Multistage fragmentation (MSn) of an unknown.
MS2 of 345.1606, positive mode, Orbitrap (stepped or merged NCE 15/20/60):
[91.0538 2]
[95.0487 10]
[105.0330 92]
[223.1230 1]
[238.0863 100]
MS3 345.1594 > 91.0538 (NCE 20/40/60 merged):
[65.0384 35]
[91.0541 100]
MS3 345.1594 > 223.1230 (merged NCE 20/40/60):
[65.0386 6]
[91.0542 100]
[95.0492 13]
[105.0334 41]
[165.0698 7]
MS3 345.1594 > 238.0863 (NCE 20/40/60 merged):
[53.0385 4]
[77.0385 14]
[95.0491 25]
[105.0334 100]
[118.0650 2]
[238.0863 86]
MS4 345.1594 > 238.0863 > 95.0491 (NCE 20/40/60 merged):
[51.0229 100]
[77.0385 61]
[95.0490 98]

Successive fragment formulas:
C22H21N2O2+ -(C15H14N2O2)-> C7H7+
C22H21N2O2+ -(C7H6O2)-> C15H15N2+
C22H21N2O2+ -(C7H9N)-> C15H12NO2+
ADDUCT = [M+H]+
FORMULA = C22H20N2O2
SMILES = CN(C(=O)c1ccccc1)c1ccccc1C(=O)NCc1ccccc1
